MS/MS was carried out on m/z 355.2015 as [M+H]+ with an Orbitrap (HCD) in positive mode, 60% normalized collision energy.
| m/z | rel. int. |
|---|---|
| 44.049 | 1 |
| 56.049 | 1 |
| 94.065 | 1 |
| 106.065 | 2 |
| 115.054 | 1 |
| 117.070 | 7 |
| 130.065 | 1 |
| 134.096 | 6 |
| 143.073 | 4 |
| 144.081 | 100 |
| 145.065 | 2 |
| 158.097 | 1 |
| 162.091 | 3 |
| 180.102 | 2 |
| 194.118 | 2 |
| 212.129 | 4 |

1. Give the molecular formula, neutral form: C21H26N2O3
2. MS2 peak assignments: 212.129 C11H18NO3+, 144.081 C10H10N+, 143.073 C10H9N+, 134.096 C9H12N+, 117.070 C9H9+
3. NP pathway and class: Alkaloids; Tryptophan alkaloids
4. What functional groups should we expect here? ester; alcohol; methoxy; tertiary amine; benzene ring; indole; piperidine
5. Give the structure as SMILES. COC(=O)C1C(O)CCC2CN3CCc4c([nH]c5ccccc45)C3CC21
6. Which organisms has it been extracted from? Catharanthus roseus, Rauvolfia serpentina and others
